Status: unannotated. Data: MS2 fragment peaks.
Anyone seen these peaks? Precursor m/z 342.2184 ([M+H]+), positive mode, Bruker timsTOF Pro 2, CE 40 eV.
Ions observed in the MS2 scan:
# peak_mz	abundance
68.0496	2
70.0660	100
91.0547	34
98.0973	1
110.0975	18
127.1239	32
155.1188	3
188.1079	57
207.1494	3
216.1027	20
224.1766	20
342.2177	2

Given [M+H]+, one obtains M = 342.2184 - 1.0073 = 341.2111 Da.
Accurate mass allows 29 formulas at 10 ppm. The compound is C20H27N3O2 (+2.3 ppm, 9 rings plus double bonds).
MS2 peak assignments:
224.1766 C12H22N3O+, loss of C8H6O
216.1027 C13H14NO2+, loss of C7H14N2
188.1079 C12H14NO+, loss of C8H14N2O
127.1239 C7H15N2+, loss of C13H13NO2
110.0975 C7H12N+, loss of C13H16N2O2
91.0547 C7H7+, loss of C13H21N3O2; benzyl/tropylium
70.0660 C4H8N+, loss of C16H20N2O2; pyrrolinium (proline/pyrrolidine immonium)
Give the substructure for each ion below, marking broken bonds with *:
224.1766 *N1CCCC1C(=O)N1CCC2(CCCN2)C1
216.1027 *C(=O)C1CCCN1C(=O)Cc1ccccc1
188.1079 *C1CCCN1C(=O)Cc1ccccc1
127.1239 *N1CCC2(CCCN2)C1
Note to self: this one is N1CCCC12CCN(C(=O)C1CCCN1C(=O)Cc1ccccc1)C2, C20H27N3O2.
